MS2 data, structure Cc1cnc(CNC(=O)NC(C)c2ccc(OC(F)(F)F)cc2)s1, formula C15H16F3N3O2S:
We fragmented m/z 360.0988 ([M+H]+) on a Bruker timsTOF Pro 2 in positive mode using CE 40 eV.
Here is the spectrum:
Peak: 189.053 / 27 <C9H8F3O+>; Peak: 155.028 / 2 <C6H7N2OS+>; Peak: 129.048 / 10 <C5H9N2S+>; Peak: 123.061 / 3; Peak: 112.022 / 100 <C5H6NS+>; Peak: 103.055 / 9 <C8H7+>; Peak: 85.011 / 2
Collision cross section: 177.2
